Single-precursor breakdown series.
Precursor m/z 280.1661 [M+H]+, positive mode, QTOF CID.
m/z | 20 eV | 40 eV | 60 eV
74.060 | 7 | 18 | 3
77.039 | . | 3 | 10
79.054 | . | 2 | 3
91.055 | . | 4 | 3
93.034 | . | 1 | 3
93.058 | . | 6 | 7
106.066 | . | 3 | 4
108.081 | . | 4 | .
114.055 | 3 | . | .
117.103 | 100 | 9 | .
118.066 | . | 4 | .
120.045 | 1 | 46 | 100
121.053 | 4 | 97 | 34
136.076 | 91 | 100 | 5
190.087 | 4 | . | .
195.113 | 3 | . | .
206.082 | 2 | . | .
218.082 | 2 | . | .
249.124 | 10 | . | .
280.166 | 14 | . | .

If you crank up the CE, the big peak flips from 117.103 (C5H13N2O+) to 120.045 (C7H6NO+).
Q: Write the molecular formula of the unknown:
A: C14H21N3O3
Q: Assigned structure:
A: CNC(=O)CCN(C)C(=O)CNc1ccccc1OC
